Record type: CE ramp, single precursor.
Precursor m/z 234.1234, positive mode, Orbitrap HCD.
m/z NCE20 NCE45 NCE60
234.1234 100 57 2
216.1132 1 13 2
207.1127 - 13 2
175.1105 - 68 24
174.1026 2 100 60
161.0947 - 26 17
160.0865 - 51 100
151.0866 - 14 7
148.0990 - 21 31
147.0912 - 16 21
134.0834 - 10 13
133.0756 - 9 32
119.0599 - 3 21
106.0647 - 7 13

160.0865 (C9H10N3+) becomes the base peak at high energy, while 234.1234 (C12H16N3O2+) holds that role at low energy.
- Which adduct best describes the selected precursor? [M+H]+
- Assign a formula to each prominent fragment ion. 216.1132 C12H14N3O+, 175.1105 C10H13N3+, 174.1026 C10H12N3+, 161.0947 C9H11N3+, 160.0865 C9H10N3+
- Molecular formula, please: C12H15N3O2
- Can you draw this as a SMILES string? Cc1cc2nc(C)c(CCC(=O)O)c(C)n2n1
